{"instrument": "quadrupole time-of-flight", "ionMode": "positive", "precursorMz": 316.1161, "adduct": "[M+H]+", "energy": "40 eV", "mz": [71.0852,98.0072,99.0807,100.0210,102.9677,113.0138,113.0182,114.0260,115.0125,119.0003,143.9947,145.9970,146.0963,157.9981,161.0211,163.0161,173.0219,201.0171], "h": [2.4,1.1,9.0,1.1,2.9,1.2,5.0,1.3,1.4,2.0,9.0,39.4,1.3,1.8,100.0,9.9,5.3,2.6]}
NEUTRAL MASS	315.1075
FORMULA	C13H21N3O2S2
GROUPS	amide, thioether, thiazole
SMILES	CSc1sc(NC(=O)CNC(=O)CC(C)(C)C)nc1C
